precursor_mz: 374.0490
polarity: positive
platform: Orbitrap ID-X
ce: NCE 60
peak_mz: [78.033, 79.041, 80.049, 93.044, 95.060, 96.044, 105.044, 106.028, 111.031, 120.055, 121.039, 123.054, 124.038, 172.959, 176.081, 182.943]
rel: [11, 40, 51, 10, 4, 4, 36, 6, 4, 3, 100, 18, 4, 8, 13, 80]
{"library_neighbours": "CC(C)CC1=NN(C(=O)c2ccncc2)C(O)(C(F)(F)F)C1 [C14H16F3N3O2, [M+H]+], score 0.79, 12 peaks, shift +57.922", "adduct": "[M+H]+", "formula": "C17H16BrN3O2", "precursor_ion": "C17H17BrN3O2+", "name": "5-(4-bromophenyl)-3-ethyl-1-isonicotinoyl-4,5-dihydro-1H-pyrazol-5-ol", "smiles": "CCC1=NN(C(=O)c2ccncc2)C(O)(c2ccc(Br)cc2)C1"}
